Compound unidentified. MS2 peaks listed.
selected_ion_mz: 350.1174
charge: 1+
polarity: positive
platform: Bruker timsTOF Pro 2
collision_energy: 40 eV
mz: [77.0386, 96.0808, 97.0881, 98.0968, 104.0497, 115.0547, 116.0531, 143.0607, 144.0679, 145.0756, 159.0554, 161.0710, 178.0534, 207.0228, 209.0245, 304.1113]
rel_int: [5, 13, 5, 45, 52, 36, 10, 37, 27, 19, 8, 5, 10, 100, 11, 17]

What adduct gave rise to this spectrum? [M+H]+. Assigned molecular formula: C16H19N3O4S. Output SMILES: CC1CCCN(S(=O)(=O)c2cnn(-c3ccccc3)c2)C1C(=O)O.
